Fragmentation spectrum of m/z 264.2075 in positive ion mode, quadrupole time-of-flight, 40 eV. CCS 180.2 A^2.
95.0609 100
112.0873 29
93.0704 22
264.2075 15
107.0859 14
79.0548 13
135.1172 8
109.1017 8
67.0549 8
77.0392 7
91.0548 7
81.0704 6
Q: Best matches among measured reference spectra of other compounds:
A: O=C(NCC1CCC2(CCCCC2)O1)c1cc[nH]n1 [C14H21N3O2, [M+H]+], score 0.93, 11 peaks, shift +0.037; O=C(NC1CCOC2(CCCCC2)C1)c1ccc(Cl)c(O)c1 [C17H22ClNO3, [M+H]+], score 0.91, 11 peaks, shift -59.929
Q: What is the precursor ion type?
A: [M+H]+
Q: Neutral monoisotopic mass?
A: 263.1998
Q: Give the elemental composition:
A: C15H25N3O
Q: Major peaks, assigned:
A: 112.0873 C5H10N3+, 95.0609 C5H7N2+, 93.0704 C7H9+
Q: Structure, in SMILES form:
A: Cc1n[nH]c(C)c1NC(=O)CCCC1CCCCC1
Q: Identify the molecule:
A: 4-cyclohexyl-N-(3,5-dimethyl-1H-pyrazol-4-yl)butanamide
